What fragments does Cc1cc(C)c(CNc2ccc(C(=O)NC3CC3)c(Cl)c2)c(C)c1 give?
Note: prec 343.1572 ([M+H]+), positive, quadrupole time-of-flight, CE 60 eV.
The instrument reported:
# ABUNDANT, >30%
133.1021
# LESS ABUNDANT, 5-30%
91.0549 105.0707 115.0550 117.0707 118.0784 131.0866
# LOW ABUNDANCE, <5%
77.0389 79.0546 93.0706 103.0549
